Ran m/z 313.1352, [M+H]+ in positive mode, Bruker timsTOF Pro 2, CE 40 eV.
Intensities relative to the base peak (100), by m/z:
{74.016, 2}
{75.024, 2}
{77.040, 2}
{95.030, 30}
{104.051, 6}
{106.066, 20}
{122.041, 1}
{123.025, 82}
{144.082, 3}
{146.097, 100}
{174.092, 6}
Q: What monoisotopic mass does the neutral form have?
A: 312.1274
Q: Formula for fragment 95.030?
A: C6H4F+
Q: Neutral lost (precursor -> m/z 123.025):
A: C11H14N2O
Q: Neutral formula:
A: C18H17FN2O2
Q: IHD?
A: 11
Q: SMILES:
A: O=C(NC1CCCN(c2ccccc2)C1=O)c1cccc(F)c1
